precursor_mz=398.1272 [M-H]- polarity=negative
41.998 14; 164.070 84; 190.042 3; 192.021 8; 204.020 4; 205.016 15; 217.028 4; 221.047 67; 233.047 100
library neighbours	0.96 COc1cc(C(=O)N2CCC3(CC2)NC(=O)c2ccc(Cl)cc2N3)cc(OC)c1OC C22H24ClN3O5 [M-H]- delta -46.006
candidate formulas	C21H22ClN3O3 (-1.2 ppm), C14H27ClFN5OS2 (+3.8 ppm), C18H23ClFN3O4 (-4.1 ppm), C11H22F5N5O3S (-4.7 ppm); 68 CHNOPSFCl formulas within 5 ppm
formula	C21H22ClN3O3
name	8'-CHLORO-1-(4-ETHOXYBENZOYL)-3',4'-DIHYDRO-1'H-SPIRO[PIPERIDINE-4,2'-QUINAZOLIN]-4'-ONE
smiles	CCOc1ccc(C(=O)N2CCC3(CC2)NC(=O)c2cccc(Cl)c2N3)cc1
instrument	Orbitrap ID-X
collision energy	NCE 30%
